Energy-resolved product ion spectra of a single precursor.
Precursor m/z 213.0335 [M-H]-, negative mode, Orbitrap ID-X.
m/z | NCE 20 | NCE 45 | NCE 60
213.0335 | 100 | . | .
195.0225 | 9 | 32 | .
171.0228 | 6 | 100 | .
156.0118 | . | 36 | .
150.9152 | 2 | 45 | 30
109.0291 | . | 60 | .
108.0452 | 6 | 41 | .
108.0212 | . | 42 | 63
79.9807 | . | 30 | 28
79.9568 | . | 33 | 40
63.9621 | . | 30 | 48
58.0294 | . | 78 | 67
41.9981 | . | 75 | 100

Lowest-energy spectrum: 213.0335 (C8H9N2O3S-) on top. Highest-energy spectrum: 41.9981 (CNO-) on top.
- Assign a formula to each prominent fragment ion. 195.0225 C8H7N2O2S-; 171.0228 C6H7N2O2S-; 156.0118 C6H6NO2S-; 79.9807 H2NO2S-; 79.9568 O3S-; 63.9621 O2S-; 58.0294 C2H4NO-; 41.9981 CNO-
- Determine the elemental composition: C8H10N2O3S
- Identify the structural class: Benzene and substituted derivatives / Benzenesulfonamides
- Propose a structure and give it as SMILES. CC(=O)NS(=O)(=O)c1ccc(N)cc1
- Best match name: sulfacetamide
